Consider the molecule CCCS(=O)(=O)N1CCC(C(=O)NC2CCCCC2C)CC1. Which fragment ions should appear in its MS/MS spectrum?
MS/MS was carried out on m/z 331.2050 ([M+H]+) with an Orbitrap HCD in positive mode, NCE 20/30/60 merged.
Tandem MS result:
55.0539	34	C4H7+
84.0804	51	C5H10N+
114.1274	25	C7H16N+
136.0423	28	C4H10NO2S+
190.0893	89	C8H16NO2S+
218.0845	46	C9H16NO3S+
235.1109	25	C9H19N2O3S+
331.2045	100	C16H31N2O3S+
